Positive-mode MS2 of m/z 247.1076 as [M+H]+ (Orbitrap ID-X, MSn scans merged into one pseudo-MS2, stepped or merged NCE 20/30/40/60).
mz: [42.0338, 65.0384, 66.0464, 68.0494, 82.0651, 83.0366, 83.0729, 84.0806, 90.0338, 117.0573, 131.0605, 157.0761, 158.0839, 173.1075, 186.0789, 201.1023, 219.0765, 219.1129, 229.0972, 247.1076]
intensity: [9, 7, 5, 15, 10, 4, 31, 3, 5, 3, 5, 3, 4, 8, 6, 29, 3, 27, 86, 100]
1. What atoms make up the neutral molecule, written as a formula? C13H14N2O3
2. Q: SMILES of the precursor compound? c1c(C(=O)O)ccc(OC)c1-n1nc(C)cc1C
